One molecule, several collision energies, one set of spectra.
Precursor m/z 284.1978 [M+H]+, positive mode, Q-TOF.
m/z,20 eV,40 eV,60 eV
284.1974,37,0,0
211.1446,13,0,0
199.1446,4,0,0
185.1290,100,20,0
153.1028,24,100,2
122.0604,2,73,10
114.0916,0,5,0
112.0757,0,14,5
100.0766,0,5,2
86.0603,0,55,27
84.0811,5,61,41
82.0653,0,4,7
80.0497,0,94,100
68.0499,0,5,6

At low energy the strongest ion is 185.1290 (C9H17N2O2+), but at high energy 80.0497 (C5H6N+) outgrows it.
Q: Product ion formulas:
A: 211.1446 C11H19N2O2+, 185.1290 C9H17N2O2+, 153.1028 C8H13N2O+, 122.0604 C7H8NO+, 112.0757 C6H10NO+, 86.0603 C4H8NO+, 84.0811 C5H10N+, 80.0497 C5H6N+
Q: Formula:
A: C14H25N3O3
Q: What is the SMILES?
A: CNC(=O)CCN1CC(OC)CC1C(=O)N1CCCC1
